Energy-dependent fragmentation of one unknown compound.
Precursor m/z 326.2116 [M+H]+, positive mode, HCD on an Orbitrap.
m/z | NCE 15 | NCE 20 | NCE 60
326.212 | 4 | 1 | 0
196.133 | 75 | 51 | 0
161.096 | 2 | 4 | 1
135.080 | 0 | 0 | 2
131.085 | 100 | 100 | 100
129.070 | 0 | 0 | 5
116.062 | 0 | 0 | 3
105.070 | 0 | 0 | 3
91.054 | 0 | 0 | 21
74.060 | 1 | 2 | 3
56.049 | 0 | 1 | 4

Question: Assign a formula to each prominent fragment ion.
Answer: 196.133 C11H18NO2+, 131.085 C10H11+, 91.054 C7H7+
Question: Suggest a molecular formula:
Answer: C21H27NO2
Question: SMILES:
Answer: CCc1ccccc1OCC(O)CNC1CCCc2ccccc21
